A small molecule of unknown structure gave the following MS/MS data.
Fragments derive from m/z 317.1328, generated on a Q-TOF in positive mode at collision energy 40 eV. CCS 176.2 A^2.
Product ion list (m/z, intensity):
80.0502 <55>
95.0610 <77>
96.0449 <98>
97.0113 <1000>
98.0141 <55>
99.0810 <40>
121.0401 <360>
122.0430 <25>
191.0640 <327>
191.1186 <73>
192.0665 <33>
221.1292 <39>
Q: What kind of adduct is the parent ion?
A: [M+H]+
Q: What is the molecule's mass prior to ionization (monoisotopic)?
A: 316.1245
Q: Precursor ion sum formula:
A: C17H21N2O2S+
Q: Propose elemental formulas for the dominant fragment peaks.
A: 191.1186 C11H15N2O+, 191.0640 C10H11N2S+, 121.0401 C6H5N2O+, 97.0113 C5H5S+, 95.0610 C5H7N2+
Q: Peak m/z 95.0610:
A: C5H7N2+
Q: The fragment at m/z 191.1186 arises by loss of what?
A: C6H6OS
Q: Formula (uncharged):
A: C17H20N2O2S
Q: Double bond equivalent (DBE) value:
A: 9
Q: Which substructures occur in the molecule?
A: amide; pyridine; thiophene
Q: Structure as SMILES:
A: CC1CC(C)C(C(=O)N(Cc2ccsc2)c2cccnc2)O1
